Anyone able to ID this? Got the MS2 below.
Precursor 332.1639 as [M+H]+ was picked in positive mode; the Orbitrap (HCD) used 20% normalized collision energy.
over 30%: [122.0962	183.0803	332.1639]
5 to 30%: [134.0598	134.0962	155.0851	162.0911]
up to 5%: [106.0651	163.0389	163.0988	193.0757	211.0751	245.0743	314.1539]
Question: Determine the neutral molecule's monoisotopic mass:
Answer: 331.1572
Question: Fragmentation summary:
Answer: 183.0803 C13H11O+; 162.0911 C10H12NO+; 155.0851 C12H11+; 134.0962 C9H12N+; 134.0598 C8H8NO+; 122.0962 C8H12N+
Question: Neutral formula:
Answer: C22H21NO2
Question: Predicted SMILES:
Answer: CCc1ccc(NC(=O)COc2ccccc2-c2ccccc2)cc1
Question: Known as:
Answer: 2-([1,1'-biphenyl]-2-yloxy)-N-(4-ethylphenyl)acetamide
